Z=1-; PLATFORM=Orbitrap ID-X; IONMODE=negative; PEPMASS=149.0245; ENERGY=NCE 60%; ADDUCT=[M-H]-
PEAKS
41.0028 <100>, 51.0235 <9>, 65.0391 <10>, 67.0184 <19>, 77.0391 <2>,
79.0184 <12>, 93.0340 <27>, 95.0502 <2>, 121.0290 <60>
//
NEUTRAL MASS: 150.0317
PRECURSOR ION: C8H5O3-
FRAGMENTS: 121.0290 C7H5O2-; 93.0340 C6H5O-; 79.0184 C5H3O-; 65.0391 C5H5-; 41.0028 C2HO-
NEUTRAL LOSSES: CO (carbon monoxide) to 121.0290
FORMULA: C8H6O3
RDBE: 6
CLASS: Benzofurans
GROUPS: ketone; phenol; benzene ring
SMILES: O=C1COc2cc(O)ccc21
